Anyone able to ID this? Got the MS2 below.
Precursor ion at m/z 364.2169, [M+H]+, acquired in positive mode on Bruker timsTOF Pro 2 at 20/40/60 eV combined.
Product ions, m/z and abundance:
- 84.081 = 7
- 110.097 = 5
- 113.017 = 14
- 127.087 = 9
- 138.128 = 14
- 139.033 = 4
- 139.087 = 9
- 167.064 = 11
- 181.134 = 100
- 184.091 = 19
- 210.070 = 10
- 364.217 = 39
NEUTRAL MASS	363.2093
PRECURSOR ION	C18H30N5OS+
FRAGMENTS	184.091 C8H14N3S+, 181.134 C10H17N2O+, 167.064 C8H11N2S+, 138.128 C9H16N+, 113.017 C4H5N2S+
FORMULA	C18H29N5OS
RDBE	7
SMILES	O=C(NC1CCN(c2nccs2)CC1)NC1CCN(C2CCC2)CC1
